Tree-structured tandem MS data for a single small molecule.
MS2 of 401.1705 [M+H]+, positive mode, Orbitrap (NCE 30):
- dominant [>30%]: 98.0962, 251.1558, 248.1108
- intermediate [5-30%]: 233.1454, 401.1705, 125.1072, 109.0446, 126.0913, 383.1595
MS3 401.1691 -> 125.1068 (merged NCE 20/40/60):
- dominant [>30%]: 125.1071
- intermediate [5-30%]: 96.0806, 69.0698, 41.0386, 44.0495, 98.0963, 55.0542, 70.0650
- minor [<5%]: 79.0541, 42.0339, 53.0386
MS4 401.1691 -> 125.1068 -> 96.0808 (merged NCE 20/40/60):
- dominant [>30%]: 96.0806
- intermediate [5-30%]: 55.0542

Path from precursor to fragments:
C22H26FN2O2S+ -(C15H13FO2S)-> C7H13N2+ -(CH3N)-> C6H10N+
- Top-ranked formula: C22H25FN2O2S
- What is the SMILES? CC1(C(=O)NCc2cccc(F)c2)CCCN(C(=O)CSc2ccccc2)C1
- Compound: N-[(3-FLUOROPHENYL)METHYL]-3-METHYL-1-[2-(PHENYLSULFANYL)ACETYL]PIPERIDINE-3-CARBOXAMIDE
